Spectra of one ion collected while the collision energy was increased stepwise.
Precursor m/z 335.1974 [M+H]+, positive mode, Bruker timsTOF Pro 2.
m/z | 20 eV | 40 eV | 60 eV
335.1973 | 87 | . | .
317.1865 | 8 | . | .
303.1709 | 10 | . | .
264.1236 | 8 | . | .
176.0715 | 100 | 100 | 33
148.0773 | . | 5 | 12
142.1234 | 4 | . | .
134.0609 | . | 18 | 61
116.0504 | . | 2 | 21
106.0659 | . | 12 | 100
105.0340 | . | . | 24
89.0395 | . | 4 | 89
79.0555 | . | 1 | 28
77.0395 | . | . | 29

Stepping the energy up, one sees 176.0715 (C10H10NO2+) lose its lead to 106.0659 (C7H8N+).
Main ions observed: 176.0715 C10H10NO2+, 148.0773 C9H10NO+, 134.0609 C8H8NO+, 116.0504 C8H6N+, 106.0659 C7H8N+, 105.0340 C7H5O+, 89.0395 C7H5+, 79.0555 C6H7+. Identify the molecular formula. C18H26N2O4. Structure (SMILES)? COCC1CN(C(=O)c2ccc(CNC(C)=O)cc2)CC(C)(C)O1.
